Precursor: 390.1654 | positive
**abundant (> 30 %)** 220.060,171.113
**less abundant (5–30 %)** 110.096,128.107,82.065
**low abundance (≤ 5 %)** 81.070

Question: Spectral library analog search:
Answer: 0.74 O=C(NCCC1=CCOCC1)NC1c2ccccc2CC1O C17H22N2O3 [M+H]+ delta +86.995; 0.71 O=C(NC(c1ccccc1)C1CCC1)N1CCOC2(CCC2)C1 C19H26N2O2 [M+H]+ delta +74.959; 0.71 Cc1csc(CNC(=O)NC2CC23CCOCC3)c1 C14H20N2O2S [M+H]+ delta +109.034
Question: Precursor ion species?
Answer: [M+H]+
Question: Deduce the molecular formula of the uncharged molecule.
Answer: C20H24FN3O2S
Question: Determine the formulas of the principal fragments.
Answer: 220.060 C12H11FNS+, 171.113 C8H15N2O2+, 128.107 C7H14NO+, 110.096 C7H12N+, 82.065 C5H8N+
Question: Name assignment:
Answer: Ibiglustat
Question: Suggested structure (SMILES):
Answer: CC(C)(NC(=O)OC1CN2CCC1CC2)c1csc(-c2ccc(F)cc2)n1
Question: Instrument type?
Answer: Orbitrap ID-X
Question: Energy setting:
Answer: 45% (normalized)
